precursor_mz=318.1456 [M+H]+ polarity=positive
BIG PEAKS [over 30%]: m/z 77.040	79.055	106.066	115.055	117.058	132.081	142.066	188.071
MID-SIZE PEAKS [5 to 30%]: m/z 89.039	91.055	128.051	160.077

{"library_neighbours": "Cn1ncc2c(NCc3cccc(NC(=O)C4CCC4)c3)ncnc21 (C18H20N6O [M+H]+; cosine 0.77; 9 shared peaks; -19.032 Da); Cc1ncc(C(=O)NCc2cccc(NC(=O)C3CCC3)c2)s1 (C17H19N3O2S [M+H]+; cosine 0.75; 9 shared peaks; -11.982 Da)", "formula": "C16H19N3O4", "precursor_ion": "C16H20N3O4+", "fragments": "188.071 C11H10NO2+; 142.066 C10H8N+; 132.081 C9H10N+; 117.058 C8H7N+; 106.066 C7H8N+; 89.039 C7H5+; 79.055 C6H7+; 77.040 C6H5+", "smiles": "CC(C)c1noc(CCC(=O)Nc2cccc(CC(=O)O)c2)n1", "instrument": "Bruker timsTOF Pro 2", "collision_energy": "60 eV", "ccs": "177.5"}
